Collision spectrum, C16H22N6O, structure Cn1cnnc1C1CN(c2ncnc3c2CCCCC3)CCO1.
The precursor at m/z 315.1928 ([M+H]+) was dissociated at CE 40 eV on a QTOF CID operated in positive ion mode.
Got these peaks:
190.134	100	C11H16N3+
232.146	37	C13H18N3O+
315.194	17	C16H23N6O+
204.115	5	C11H14N3O+
126.067	5	C5H8N3O+
176.119	4	C10H14N3+
244.156	4
190.098	4	C10H12N3O+
CCS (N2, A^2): 167.7
